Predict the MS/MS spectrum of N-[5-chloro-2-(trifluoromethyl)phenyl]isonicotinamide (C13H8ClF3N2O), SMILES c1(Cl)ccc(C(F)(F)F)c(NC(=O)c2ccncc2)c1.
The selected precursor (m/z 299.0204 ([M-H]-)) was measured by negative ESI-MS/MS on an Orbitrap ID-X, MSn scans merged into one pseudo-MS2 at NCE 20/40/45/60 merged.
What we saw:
above 30% of base peak: m/z 219.9778 / 299.0201
5-30%: m/z 41.9983 / 65.9984 / 156.0066 / 184.0014 / 193.9987 / 194.9827
